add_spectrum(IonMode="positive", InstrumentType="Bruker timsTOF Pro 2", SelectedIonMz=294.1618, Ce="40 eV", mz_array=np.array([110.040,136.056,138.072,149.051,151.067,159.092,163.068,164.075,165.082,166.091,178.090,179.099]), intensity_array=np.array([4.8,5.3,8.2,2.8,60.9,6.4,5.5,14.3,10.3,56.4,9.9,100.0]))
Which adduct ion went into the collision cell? [M+H]+. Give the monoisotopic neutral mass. 293.1540. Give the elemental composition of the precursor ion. C15H21FN3O2+. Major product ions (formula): 179.099 C10H12FN2+, 166.091 C9H11FN2+, 151.067 C8H8FN2+. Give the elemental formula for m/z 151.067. C8H8FN2+. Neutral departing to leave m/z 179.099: C5H9NO2. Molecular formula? C15H20FN3O2. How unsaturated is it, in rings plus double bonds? 7. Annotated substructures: amide, aniline nitrogen, benzene ring, morpholine, aryl fluoride. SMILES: CN1CCN(CC(=O)N2CCOCC2)c2cc(F)ccc21. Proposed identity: 2-(7-fluoro-4-methyl-1,2,3,4-tetrahydroquinoxalin-1-yl)-1-(morpholin-4-yl)ethan-1-one.
